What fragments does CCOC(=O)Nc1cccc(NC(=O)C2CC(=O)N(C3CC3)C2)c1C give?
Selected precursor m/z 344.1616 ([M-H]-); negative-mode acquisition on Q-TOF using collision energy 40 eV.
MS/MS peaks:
138.056 ... 200 = C7H8NO2-; 147.056 ... 1000 = C8H7N2O-; 150.056 ... 65 = C8H8NO2-; 183.056 ... 33 = C11H7N2O-; 185.071 ... 46 = C11H9N2O-; 186.056 ... 54 = C11H8NO2-; 197.072 ... 33 = C12H9N2O-; 201.067 ... 117 = C11H9N2O2-; 229.063 ... 457 = C12H9N2O3-; 255.115 ... 298 = C15H15N2O2-; 298.120 ... 407 = C16H16N3O3-
CCS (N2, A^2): 194.6
